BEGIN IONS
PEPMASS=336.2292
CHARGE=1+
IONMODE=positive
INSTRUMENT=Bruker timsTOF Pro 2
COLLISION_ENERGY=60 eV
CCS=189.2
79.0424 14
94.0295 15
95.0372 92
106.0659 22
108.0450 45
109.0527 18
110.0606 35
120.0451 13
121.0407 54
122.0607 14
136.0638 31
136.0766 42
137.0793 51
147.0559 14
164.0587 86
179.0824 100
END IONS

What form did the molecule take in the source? [M+H]+. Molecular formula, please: C18H29N3O3. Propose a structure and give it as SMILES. COc1cnccc1C(C)NC(=O)N(C)CC1(O)CCCCCC1.
